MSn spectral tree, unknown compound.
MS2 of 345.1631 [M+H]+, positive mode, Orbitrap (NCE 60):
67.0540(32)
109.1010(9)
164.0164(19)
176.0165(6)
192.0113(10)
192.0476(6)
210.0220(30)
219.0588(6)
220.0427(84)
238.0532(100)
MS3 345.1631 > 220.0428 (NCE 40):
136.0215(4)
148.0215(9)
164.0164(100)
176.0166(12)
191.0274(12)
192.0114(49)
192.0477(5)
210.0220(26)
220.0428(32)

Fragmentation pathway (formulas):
C19H25N2O2S+ -(C8H15N)-> C11H10NO2S+
formula	C19H24N2O2S
smiles	c1(=O)c2c(C(=O)NCCC3=CCCCC3)c(C)sc2ccn1CC
name	N-[2-(CYCLOHEX-1-EN-1-YL)ETHYL]-5-ETHYL-2-METHYL-4-OXO-4H,5H-THIENO[3,2-C]PYRIDINE-3-CARBOXAMIDE
